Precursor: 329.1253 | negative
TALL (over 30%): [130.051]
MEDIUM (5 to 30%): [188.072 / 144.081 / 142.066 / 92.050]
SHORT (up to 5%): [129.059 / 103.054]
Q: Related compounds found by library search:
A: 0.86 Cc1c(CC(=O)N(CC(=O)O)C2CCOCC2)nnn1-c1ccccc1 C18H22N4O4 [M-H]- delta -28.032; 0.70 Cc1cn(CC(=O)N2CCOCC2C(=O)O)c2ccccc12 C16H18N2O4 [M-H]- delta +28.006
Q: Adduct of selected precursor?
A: [M-H]-
Q: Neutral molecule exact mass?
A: 330.1328
Q: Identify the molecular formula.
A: C16H18N4O4
Q: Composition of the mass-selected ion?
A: C16H17N4O4-
Q: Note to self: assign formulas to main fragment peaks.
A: 130.051 C5H8NO3-
Q: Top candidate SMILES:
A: Cc1c(CC(=O)N2CCOCC2C(=O)O)nnn1-c1ccccc1
Q: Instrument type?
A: Bruker timsTOF Pro 2
Q: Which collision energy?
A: 40 eV
Q: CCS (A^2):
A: 176.1
